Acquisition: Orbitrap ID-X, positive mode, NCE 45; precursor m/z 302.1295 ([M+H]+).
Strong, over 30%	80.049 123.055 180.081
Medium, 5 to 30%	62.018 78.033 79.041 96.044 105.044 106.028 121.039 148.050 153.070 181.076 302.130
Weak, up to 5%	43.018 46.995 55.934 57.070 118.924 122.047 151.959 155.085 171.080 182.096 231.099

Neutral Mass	301.1215
Precursor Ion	C19H16N3O+
Fragments	180.081 C13H10N+, 148.050 C7H6N3O+, 123.055 C6H7N2O+, 121.039 C6H5N2O+, 80.049 C5H6N+
Formula	C19H15N3O
Rdbe	14
Groups	amide, benzene ring, pyridine
Smiles	O=C(NN=Cc1ccc2c3c(cccc13)CC2)c1cccnc1
